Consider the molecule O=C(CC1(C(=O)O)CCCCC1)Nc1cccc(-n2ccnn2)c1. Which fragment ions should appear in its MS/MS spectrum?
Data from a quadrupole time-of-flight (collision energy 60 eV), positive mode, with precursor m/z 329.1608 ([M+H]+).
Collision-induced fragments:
(79.0552,19.7)
(81.0717,24.4)
(89.0399,36.5)
(90.0348,19.3)
(92.0508,19.4)
(93.0587,19.2)
(104.0505,37.3)
(116.0500,30.0)
(119.0375,23.9)
(131.0617,19.8)
(133.0539,25.5)
(133.0646,19.4)
(160.0755,56.6)
(187.0616,46.9)
(201.0774,100.0)
Ion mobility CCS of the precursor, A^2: 188.5
